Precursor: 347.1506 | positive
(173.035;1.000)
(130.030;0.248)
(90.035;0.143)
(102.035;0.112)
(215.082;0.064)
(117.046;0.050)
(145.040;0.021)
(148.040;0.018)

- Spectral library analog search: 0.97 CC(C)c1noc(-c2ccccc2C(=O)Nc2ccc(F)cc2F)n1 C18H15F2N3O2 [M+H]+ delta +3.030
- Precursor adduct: [M+H]+
- Which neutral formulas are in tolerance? C20H18N4O2 (+1.0 ppm), C10H19FN10OS (-4.3 ppm), C17H28ClO3P (-9.1 ppm), C18H28Cl2O2 (-9.6 ppm); 72 CHNOPSFCl formulas within 10 ppm
- Formula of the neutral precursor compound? C20H18N4O2
- Deduced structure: CC(C)c1noc(-c2ccccc2C(=O)Nc2ccc(CC#N)cc2)n1
- MS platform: Bruker timsTOF Pro 2
- Energy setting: 20/40/60 eV combined
- Collision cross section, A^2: 189.9
